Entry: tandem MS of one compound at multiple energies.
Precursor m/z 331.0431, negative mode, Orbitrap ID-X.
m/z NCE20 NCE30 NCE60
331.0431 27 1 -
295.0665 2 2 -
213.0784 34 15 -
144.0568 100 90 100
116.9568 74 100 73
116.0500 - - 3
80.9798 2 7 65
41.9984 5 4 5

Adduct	[M-H]-
Formula	C15H13ClN4OS
Smiles	O=C(NCCn1ccc(-c2ccncc2)n1)c1ccc(Cl)s1
